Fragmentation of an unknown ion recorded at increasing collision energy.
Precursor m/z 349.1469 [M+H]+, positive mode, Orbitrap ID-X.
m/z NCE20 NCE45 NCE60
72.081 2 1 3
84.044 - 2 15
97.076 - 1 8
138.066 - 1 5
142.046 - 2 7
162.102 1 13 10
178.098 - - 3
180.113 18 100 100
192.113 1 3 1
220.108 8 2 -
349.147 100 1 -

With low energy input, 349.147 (C17H19F2N4O2+) is the prominent product ion; with high energy input, 180.113 (C9H14N3O+) is.
Q: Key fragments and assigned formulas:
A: 180.113 C9H14N3O+, 162.102 C9H12N3+
Q: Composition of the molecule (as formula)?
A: C17H18F2N4O2
Q: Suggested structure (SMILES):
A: Cc1cc(OCC(=O)Nc2ccc(F)cc2F)nc(N2CCCC2)n1
Q: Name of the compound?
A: N-(2,4-difluorophenyl)-2-{[6-methyl-2-(pyrrolidin-1-yl)pyrimidin-4-yl]oxy}acetamide
